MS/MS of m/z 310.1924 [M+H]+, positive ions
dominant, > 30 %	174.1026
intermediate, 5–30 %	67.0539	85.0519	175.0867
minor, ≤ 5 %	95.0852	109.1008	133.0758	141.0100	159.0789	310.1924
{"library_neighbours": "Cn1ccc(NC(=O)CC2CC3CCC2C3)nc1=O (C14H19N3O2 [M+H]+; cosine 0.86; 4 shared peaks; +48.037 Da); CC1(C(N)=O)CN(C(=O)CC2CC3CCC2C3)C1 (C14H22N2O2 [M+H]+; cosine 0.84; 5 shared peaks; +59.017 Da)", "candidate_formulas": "C17H28NO2P (-2.1 ppm), C9H24FN9S (-2.6 ppm), C19H23N3O (+3.3 ppm), C13H25F2N3O3 (-4.1 ppm); 8 CHNOPSFCl formulas within 5 ppm", "formula": "C19H23N3O", "precursor_ion": "C19H24N3O+", "fragments": "174.1026 C10H12N3+, 85.0519 C4H7NO+, 67.0539 C5H7+", "class": "Diazanaphthalenes / Benzodiazines", "groups": "amide; benzene ring", "smiles": "Cc1nc2ccc(NC(=O)CC3CC4CCC3C4)cc2nc1C", "instrument": "Orbitrap ID-X", "collision_energy": "60% (normalized)"}
